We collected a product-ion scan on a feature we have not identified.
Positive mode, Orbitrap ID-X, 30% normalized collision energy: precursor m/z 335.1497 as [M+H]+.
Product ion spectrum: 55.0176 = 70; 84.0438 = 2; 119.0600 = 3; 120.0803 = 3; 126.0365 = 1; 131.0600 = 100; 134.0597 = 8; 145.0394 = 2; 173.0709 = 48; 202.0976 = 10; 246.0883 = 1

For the [M+H]+ case the neutral comes to 335.1497 - 1.0073 = 334.1424 Da.
28 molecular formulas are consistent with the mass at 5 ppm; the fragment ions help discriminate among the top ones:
C9H16F2N10O2 -0.5 ppm, 99%
C19H18N4O2 -1.7 ppm, 99%
C10H20FN8O2P -2.0 ppm, 98%
C14H18F4N4O +2.2 ppm, 75%
C12H15FN10O +3.0 ppm, 95%
Tie-break: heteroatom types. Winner C19H18N4O2 (-1.7 ppm, RDBE 13); runner-up C9H16F2N10O2 needs more element kinds.
Reading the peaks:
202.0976 C11H12N3O+, loss of C8H7NO
173.0709 C10H9N2O+, loss of C9H10N2O
134.0597 C8H8NO+, loss of C11H11N3O
131.0600 C8H7N2+, loss of C11H12N2O2
55.0176 C3H3O+, loss of C16H16N4O
Give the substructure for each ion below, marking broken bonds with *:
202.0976 *N1CC(c2nc(-c3ccccc3)no2)C1
134.0597 *C(=O)Nc1ccccc1C
Match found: C19H18N4O2 / Cc1ccccc1NC(=O)N1CC(c2nc(-c3ccccc3)no2)C1
